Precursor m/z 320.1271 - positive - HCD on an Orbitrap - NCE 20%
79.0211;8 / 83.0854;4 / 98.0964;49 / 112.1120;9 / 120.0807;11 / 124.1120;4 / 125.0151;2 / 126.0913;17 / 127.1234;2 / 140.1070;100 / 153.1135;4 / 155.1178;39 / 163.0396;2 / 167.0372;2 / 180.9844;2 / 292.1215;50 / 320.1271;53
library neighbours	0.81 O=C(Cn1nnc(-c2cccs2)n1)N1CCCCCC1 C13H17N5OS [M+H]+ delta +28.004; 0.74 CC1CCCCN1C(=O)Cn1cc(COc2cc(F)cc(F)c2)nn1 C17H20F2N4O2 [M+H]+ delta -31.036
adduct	[M+H]+
candidate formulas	C15H18ClN5O (-0.5 ppm), C15H26ClNS2 (+1.0 ppm), C9H22FN3O6S (-4.7 ppm); 26 CHNOPSFCl formulas within 5 ppm
formula	C15H18ClN5O
smiles	CC1CCN(C(=O)Cn2nnnc2-c2ccc(Cl)cc2)CC1
